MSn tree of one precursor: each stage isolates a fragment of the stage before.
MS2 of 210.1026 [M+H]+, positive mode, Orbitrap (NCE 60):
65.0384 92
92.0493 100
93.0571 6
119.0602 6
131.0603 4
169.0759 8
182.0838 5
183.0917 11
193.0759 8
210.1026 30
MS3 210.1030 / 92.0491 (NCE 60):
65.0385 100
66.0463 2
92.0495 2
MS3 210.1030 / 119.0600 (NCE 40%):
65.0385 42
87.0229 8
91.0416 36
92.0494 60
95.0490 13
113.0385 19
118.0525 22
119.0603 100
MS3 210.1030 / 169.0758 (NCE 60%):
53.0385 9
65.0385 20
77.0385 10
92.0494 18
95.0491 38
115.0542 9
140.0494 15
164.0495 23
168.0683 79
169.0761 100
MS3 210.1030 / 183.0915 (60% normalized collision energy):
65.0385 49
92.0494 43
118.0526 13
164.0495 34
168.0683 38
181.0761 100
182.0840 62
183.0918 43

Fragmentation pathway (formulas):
C13H12N3+, minus C7H6N2 gives C6H6N+
C13H12N3+, minus C6H5N gives C7H7N2+
C13H12N3+, minus C2H3N gives C11H9N2+
C13H12N3+, minus CHN gives C12H11N2+
{"formula": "C13H11N3", "smiles": "Nc1ccccc1-c1nc2ccccc2[nH]1"}
